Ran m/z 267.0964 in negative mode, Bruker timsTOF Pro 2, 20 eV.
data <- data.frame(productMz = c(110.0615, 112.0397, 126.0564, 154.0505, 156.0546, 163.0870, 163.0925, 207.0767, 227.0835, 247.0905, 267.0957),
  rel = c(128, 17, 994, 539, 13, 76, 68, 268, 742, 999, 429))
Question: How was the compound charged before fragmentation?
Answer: [M-H]-
Question: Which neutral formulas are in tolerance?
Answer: C10H15F3N2O3 (+0.7 ppm), C15H18ClFO (+2.4 ppm), C18H17Cl (+6.7 ppm), C10H21ClN2O2S (+9.1 ppm); 23 CHNOPSFCl formulas within 10 ppm
Question: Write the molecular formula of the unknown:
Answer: C10H15F3N2O3
Question: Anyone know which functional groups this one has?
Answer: carboxylic acid; amide; tertiary amine; pyrrolidine; trifluoromethyl
Question: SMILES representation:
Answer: CN(CC(F)(F)F)C(=O)CN1CCCC1C(=O)O
